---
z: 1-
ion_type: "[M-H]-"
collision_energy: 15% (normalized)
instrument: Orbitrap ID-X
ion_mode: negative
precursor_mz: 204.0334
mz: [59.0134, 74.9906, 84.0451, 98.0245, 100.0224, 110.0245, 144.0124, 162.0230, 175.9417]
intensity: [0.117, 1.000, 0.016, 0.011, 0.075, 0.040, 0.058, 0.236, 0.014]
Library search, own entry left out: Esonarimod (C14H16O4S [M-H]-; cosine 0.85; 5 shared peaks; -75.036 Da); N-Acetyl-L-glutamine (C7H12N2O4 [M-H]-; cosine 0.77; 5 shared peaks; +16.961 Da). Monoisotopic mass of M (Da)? 205.0409. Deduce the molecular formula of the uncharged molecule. C7H11NO4S. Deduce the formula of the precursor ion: C7H10NO4S-. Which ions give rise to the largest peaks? 162.0230 C5H8NO3S-, 144.0124 C5H6NO2S-, 110.0245 C5H4NO2-, 100.0224 C4H6NS-, 74.9906 C2H3OS-, 59.0134 C2H3O2-. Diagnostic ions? 59.0134 = acetate or sugar cross-ring ion. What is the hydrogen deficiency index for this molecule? 3. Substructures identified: carboxylic acid; amide; thioether. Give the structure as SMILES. CC(=O)NC(CSC(C)=O)C(=O)O. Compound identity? Dacisteine.
